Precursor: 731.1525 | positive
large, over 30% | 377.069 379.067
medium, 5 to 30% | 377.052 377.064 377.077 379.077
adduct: [2M+Na]+
formula: C16H19ClN2O3S
instrument: Bruker timsTOF Pro 2
collision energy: 60 eV
ccs: 270.2
